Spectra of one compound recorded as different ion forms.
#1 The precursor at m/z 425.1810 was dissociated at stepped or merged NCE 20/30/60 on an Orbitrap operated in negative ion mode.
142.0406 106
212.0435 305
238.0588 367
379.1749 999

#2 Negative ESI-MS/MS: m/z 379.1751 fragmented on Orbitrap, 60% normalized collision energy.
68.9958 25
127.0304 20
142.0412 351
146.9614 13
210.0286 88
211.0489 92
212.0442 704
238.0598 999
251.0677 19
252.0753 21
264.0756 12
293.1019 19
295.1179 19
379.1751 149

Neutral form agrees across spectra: 380.1828 from 425.1810 as [M+HCOO]-, 380.1824 from 379.1751 as [M-H]-.
Q: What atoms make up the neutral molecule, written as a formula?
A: C19H23F3N4O
Q: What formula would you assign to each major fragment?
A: from the [M+HCOO]- precursor, 379.1749 C19H22F3N4O-; 238.0588 C11H7F3N3-; 212.0435 C9H5F3N3-; 142.0406 C8H4N3-
Q: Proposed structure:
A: O1CCCC1CN1CCC(Nc2nc(C(F)(F)F)nc3ccccc23)CC1
